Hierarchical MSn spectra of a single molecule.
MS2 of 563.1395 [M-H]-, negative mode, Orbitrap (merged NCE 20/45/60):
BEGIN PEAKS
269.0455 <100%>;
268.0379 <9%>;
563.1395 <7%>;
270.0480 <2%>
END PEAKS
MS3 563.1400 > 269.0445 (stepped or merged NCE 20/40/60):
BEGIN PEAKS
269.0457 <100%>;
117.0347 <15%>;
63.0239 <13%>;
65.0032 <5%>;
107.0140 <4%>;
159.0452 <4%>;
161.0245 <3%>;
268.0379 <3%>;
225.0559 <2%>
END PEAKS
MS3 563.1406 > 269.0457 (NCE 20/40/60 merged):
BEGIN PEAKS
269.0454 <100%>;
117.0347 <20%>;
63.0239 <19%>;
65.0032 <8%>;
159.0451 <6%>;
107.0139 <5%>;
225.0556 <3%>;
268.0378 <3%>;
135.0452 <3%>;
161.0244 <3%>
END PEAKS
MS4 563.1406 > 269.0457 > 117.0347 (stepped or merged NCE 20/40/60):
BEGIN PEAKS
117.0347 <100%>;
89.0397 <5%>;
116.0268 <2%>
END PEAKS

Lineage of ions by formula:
C26H27O14- -(C11H18O9)-> C15H9O5- -(C7H4O4)-> C8H5O-
formula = C26H28O14
np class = Shikimates and Phenylpropanoids; Flavonoids; Flavones
smiles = O=c1cc(-c2ccc(O)cc2)oc2cc(OC3OC(CO)C(O)C(O)C3OC3OCC(O)(CO)C3O)cc(O)c12
name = apiin
reported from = Petroselinum crispum, Linum salsoloides, Limonium axillare and others
